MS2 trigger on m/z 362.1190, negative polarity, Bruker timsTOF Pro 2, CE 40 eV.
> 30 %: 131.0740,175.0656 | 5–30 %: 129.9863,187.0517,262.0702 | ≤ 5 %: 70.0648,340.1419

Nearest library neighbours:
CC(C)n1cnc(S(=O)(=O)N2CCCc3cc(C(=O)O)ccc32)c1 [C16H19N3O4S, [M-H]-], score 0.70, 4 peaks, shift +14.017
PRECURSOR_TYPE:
[M-H]-
Formulas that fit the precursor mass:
C9H23ClFN7O3S (+2.0 ppm), C17H21N3O4S (+2.8 ppm), C14H20ClF2N5O2 (-3.0 ppm), C12H28Cl2N3O3P (+4.8 ppm), C22H21NO2S (-8.3 ppm); 94 CHNOPSFCl formulas within 10 ppm
Provide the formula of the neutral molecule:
C17H21N3O4S
Which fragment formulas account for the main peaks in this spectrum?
131.0740 C9H9N-
Molecular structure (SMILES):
CC(C)Cn1cnc(S(=O)(=O)N2CCCc3cc(C(=O)O)ccc32)c1
